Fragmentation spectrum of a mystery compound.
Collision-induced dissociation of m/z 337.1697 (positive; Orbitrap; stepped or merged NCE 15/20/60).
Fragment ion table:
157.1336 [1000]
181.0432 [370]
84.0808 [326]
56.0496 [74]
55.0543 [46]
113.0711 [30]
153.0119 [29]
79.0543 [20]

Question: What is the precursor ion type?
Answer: [M+H]+
Question: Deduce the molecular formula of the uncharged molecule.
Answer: C16H24N4O2S
Question: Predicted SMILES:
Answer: CC(=O)N(C)C1CCN(C(=O)Nc2nc3c(s2)CCCC3)CC1
